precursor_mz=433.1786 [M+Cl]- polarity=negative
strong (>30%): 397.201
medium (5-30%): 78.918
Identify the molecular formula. C24H30O5
What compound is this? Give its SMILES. CC#CCC(C)C(O)C=CC1C(O)CC2Oc3c(CCCC(=O)O)cccc3C21
Record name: beraprost
Which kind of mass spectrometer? Orbitrap ID-X
CE: NCE 15%
